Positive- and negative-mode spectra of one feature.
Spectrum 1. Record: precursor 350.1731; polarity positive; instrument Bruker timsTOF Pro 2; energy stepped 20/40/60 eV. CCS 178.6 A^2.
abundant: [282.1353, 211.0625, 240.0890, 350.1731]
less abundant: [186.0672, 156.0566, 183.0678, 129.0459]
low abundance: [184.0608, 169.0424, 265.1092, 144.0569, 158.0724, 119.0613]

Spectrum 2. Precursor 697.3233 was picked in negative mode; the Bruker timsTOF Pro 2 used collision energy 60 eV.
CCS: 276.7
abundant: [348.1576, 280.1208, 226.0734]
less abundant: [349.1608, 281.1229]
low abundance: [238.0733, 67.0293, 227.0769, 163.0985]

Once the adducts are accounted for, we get 349.1658 from 350.1731 as [M+H]+; 349.1653 from 697.3233 as [2M-H]-.
Candidate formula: C18H19N7O
Which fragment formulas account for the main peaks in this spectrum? from the [M+H]+ precursor, 282.1353 C15H16N5O+; 240.0890 C12H10N5O+; 211.0625 C11H7N4O+; 183.0678 C10H7N4+
Give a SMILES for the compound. CC(CNc1nc2c(cnn2-c2ccccc2)c(=O)[nH]1)Cn1ccnc1
Compound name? 6-{[3-(1H-imidazol-1-yl)-2-methylpropyl]amino}-1-phenyl-1H,4H,5H-pyrazolo[3,4-d]pyrimidin-4-one
